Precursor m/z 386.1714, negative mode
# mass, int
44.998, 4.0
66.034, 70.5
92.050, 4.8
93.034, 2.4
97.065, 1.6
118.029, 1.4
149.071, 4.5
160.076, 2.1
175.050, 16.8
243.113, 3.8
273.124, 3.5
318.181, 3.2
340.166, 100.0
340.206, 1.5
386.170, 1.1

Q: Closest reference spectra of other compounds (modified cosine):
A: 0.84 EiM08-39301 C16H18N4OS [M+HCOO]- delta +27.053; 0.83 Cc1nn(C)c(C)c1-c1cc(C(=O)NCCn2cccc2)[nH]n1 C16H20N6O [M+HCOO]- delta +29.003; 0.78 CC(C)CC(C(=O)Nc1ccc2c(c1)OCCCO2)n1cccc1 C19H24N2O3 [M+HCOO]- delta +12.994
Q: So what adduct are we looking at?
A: [M+HCOO]-
Q: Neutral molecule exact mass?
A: 341.1739
Q: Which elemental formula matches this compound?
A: C19H23N3O3
Q: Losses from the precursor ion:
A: CH2O2 (formic acid from the adduct) to 340.166
Q: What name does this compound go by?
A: N-methyl-3-({[4-(1H-pyrrol-1-yl)tetrahydro-2H-pyran-4-yl]acetyl}amino)benzamide
Q: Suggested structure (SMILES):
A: CNC(=O)c1cccc(NC(=O)CC2(n3cccc3)CCOCC2)c1
Q: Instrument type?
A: Orbitrap ID-X
Q: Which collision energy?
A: stepped or merged NCE 15/20/60
